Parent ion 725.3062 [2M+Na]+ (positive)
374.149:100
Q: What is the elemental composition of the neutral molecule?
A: C20H21N3O3
Q: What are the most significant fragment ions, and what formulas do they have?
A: 374.149 C20H21N3NaO3+
Q: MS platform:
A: Bruker timsTOF Pro 2
Q: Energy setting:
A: 40 eV
Q: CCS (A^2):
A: 288.5
